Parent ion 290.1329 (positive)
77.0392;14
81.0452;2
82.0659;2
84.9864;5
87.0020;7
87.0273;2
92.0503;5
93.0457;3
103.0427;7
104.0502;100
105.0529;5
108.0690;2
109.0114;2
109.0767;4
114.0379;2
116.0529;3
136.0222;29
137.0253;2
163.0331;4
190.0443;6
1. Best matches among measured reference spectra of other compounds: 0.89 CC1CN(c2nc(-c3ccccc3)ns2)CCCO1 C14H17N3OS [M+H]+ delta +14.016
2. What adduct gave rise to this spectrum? [M+H]+
3. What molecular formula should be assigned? C15H19N3OS
4. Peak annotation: 190.0443 C9H8N3S+; 163.0331 C8H7N2S+; 92.0503 C6H6N+; 87.0020 C2H3N2S+; 84.9864 C2HN2S+; 77.0392 C6H5+
5. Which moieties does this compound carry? benzene ring; piperidine
6. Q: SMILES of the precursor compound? CCOC1CCN(c2nc(-c3ccccc3)ns2)CC1
7. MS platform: Bruker timsTOF Pro 2
8. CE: 60 eV
9. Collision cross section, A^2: 169.5
